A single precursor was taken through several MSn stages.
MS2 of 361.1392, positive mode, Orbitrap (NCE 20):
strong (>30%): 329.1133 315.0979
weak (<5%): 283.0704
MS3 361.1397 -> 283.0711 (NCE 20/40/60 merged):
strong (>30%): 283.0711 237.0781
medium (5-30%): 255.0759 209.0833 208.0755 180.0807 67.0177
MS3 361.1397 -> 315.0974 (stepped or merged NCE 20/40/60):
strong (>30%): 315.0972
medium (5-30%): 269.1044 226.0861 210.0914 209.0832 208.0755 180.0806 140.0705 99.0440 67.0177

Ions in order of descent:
C18H21N2O6+ -(C3H10O2)-> C15H11N2O4+
C18H21N2O6+ -(C2H6O)-> C16H15N2O5+
Adduct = [M+H]+
Formula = C18H20N2O6
Name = nitrendipine
Smiles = CCOC(=O)C1=C(C)NC(C)=C(C(=O)OC)C1c1cccc([N+](=O)[O-])c1
